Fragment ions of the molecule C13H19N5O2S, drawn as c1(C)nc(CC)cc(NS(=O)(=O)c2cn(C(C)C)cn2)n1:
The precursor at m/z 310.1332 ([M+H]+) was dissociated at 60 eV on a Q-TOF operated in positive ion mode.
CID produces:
30-100%: 81.0445 / 95.0604 [C5H7N2+] / 96.0681 [C5H8N2+] / 97.0756 [C5H9N2+] / 123.0791 / 130.9914 [C3H3N2O2S+] / 136.0872 [C7H10N3+] / 138.1028 [C7H12N3+]
5-30%: 67.0290 [C3H3N2+] / 69.0445 [C3H5N2+] / 80.0496 [C5H6N+] / 87.0007 [C2H3N2S+] / 94.0400 / 109.0760 [C6H9N2+] / 120.0563 [C6H6N3+] / 121.0632
